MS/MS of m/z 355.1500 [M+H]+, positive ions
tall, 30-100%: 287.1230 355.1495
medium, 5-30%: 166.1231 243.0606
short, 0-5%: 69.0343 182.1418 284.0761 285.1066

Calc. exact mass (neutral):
354.1413
Formulas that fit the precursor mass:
C14H22ClF3N4O (-2.0 ppm), C17H23FN2O3S (+3.9 ppm), C19H21F3O3 (-4.4 ppm), C15H25F3N2S2 (+4.5 ppm), C8H22F3N6O4P (+9.9 ppm); 74 CHNOPSFCl formulas within 10 ppm
Based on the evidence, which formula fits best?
C17H23FN2O3S
Main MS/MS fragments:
287.1230 C13H20FN2O2S+, 284.0761 C13H15FNO3S+, 243.0606 C10H12FN2O2S+, 166.1231 C10H16NO+
Identify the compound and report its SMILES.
Cc1cccc(F)c1S(=O)(=O)N1CCN(C(=O)C2CC2)CC1(C)C
Instrument:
Bruker timsTOF Pro 2
Energy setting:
20 eV
CCS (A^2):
178.5
